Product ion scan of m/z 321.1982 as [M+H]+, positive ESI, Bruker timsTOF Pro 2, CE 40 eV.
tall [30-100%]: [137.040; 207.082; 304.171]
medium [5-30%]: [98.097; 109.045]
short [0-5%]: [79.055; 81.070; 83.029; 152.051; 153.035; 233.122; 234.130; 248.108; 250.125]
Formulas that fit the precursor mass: C19H29O2P (+1.3 ppm), C16H30FO3P (-2.3 ppm), C18H25FN2O2 (+2.9 ppm); 21 CHNOPSFCl formulas within 10 ppm
Which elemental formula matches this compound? C18H25FN2O2
Elemental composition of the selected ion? C18H26FN2O2+
Top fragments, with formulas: 304.171 C18H23FNO2+; 233.122 C14H16FNO+; 207.082 C12H12FO2+; 137.040 C8H6FO+; 109.045 C7H6F+; 98.097 C6H12N+; 81.070 C6H9+
Which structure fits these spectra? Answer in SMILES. NCC1CCCCN1C(=O)c1ccc(F)c(COCC2CC2)c1
